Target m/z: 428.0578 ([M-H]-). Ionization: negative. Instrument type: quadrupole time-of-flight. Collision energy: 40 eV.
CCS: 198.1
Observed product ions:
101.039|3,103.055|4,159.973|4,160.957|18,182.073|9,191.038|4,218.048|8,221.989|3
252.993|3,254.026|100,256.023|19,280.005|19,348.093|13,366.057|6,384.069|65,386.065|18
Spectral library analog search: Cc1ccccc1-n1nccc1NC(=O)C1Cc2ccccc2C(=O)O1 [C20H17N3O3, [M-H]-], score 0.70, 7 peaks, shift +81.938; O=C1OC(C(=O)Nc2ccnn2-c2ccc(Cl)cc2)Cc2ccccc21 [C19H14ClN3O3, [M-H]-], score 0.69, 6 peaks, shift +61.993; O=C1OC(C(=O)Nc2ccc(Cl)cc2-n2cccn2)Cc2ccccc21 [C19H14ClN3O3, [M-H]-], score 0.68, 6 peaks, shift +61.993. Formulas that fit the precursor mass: C21H17Cl2N3O3 (+0.9 ppm), C20H16F5NS2 (+1.5 ppm), C11H16F5N3O7S (+5.0 ppm); 277 CHNOPSFCl formulas within 10 ppm. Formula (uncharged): C21H17Cl2N3O3. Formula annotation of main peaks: 384.069 C20H16Cl2N3O-; 348.093 C20H15ClN3O-; 280.005 C12H8Cl2N3O-; 254.026 C11H10Cl2N3-; 182.073 C11H8N3-. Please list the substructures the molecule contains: lactone; amide; benzene ring; pyrazole; aryl chloride. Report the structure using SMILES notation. Cc1nn(-c2ccc(Cl)c(Cl)c2)c(NC(=O)C2Cc3ccccc3C(=O)O2)c1C. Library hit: N-[1-(3,4-dichlorophenyl)-3,4-dimethyl-1H-pyrazol-5-yl]-1-oxo-3,4-dihydro-1H-2-benzopyran-3-carboxamide.
